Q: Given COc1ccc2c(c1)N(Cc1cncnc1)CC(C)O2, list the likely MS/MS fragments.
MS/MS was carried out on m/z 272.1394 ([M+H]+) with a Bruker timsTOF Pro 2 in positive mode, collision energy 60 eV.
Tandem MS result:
(77.039, 55.5) C6H5+ | (80.050, 23.9) | (91.055, 23.9) C7H7+ | (95.049, 53.7) C6H7O+ | (107.037, 30.5) C6H5NO+ | (120.045, 100.0) C7H6NO+ | (123.044, 64.6) C7H7O2+ | (133.052, 21.1) C8H7NO+ | (134.061, 21.1) C8H8NO+ | (135.032, 75.8) C7H5NO2+ | (135.069, 22.1) C8H9NO+ | (136.074, 20.4) C8H10NO+ | (148.040, 31.7) C8H6NO2+ | (150.055, 77.7) C8H8NO2+ | (162.056, 25.0) C9H8NO2+ | (163.063, 40.2) C9H9NO2+
Collision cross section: 160.8
